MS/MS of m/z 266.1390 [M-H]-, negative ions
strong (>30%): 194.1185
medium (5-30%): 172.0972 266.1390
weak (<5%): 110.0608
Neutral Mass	267.1471
Candidate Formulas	C15H22FNS (+2.2 ppm), C14H21NO4 (-2.9 ppm), C10H25N3OS2 (+8.9 ppm); 12 CHNOPSFCl formulas within 10 ppm
Formula	C14H21NO4
Fragments	194.1185 C11H16NO2-; 172.0972 C8H14NO3-
Groups	carboxylic acid; amide
Smiles	O=C(O)CCN(C(=O)C1CC=CC1)C1CCOCC1
Instrument	Bruker timsTOF Pro 2
Collision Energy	stepped 20/40/60 eV
Ccs	168.7
